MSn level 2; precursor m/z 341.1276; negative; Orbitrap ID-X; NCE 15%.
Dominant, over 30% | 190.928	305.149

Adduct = [M+Cl]-
Candidate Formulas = C16H22N2O4 (+0.8 ppm), C14H24F2N2OS (+1.5 ppm), C11H23ClN6O2 (+3.6 ppm); 11 CHNOPSFCl formulas within 5 ppm
Formula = C16H22N2O4
